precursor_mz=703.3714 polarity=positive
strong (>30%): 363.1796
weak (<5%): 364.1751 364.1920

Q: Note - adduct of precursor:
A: [2M+Na]+
Q: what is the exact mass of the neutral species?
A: 340.1899
Q: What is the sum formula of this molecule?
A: C19H24N4O2
Q: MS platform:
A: Bruker timsTOF Pro 2
Q: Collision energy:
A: stepped 20/40/60 eV
Q: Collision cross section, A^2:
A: 263.0
